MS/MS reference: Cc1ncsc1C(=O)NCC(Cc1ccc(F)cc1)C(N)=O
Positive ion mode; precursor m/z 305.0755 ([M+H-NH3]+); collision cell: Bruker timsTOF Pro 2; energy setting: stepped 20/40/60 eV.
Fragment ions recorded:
# dominant (30-100%)
115.055; 126.001; 135.061; 163.056
# intermediate (5-30%)
70.995; 98.006; 109.045; 127.997; 133.045; 143.028; 305.076
# minor (0-5%)
155.028
CCS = 161.1
